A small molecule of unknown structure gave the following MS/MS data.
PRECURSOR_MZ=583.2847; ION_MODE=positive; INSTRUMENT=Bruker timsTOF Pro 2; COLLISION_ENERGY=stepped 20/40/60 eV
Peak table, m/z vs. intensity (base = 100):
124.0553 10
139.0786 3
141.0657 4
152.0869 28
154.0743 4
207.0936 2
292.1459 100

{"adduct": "[2M+H]+", "formula": "C15H18FN3O2", "smiles": "CCN(Cc1cc(=O)n(C)c(=O)n1C)c1ccc(F)cc1"}
